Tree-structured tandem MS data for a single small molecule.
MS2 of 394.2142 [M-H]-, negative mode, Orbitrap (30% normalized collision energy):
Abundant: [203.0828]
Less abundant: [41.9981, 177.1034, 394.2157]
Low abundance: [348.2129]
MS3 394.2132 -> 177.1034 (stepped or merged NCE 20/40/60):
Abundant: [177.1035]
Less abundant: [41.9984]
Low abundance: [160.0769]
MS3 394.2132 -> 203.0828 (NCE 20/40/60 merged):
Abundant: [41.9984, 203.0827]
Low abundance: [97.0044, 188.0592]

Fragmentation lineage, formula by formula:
C23H28N3O3- -(C13H15NO2)-> C10H13N2O-
C23H28N3O3- -(C12H17NO)-> C11H11N2O2-
Question: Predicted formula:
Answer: C23H29N3O3
Question: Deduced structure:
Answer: C(C)(NC(=O)C(c1ccccc1)N1CCC(O)CC1)C(=O)NCc1ccccc1
